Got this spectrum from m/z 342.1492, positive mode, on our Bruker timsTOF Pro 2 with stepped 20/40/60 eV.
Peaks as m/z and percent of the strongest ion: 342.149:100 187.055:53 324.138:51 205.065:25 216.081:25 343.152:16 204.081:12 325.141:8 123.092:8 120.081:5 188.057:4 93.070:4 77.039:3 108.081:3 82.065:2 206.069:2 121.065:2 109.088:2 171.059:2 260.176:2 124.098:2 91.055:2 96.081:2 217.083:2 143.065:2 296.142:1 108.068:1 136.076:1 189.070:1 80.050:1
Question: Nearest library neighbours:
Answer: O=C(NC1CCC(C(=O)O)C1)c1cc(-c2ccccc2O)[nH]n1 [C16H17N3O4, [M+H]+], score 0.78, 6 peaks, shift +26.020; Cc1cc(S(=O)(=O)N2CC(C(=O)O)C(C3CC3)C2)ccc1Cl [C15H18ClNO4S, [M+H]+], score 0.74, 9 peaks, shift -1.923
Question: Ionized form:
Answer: [M+H]+
Question: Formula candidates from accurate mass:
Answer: C11H22F2N5O3P (-2.7 ppm), C15H23N3O4S (+2.9 ppm), C15H26ClF2NOS (+8.1 ppm); 54 CHNOPSFCl formulas within 10 ppm
Question: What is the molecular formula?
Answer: C15H23N3O4S
Question: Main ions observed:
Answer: 324.138 C15H22N3O3S+, 216.081 C8H14N3O2S+, 123.092 C7H11N2+, 120.081 C8H10N+, 93.070 C7H9+
Question: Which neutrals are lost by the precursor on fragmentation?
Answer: H2O (water) to 324.138
Question: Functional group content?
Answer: carboxylic acid, sulfonamide, piperidine, imidazole
Question: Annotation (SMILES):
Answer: CC(C)c1nc(S(=O)(=O)N2CCC3(CC2)CC3C(=O)O)cn1C
